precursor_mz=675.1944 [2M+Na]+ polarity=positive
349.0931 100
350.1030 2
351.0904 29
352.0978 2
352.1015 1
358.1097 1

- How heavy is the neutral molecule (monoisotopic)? 326.1033
- Write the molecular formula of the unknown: C15H19ClN2O4
- What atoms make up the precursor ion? C30H38Cl2N4NaO8+
- Which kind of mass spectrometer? Bruker timsTOF Pro 2
- Energy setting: stepped 20/40/60 eV
